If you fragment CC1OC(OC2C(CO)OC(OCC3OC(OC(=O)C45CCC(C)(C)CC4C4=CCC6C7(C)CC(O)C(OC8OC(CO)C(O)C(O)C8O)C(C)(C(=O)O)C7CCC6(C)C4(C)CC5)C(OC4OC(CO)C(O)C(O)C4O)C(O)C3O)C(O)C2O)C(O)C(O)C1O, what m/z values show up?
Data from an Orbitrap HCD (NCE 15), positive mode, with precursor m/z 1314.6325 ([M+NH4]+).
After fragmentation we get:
129.054 (20, C6H9O3+), 147.065 (12, C6H11O4+), 163.060 (8, C6H11O5+), 255.086 (11), 273.097 (33, C12H17O7+), 309.119 (100, C12H21O9+), 325.114 (46, C12H21O10+), 457.332 (31), 471.171 (25)
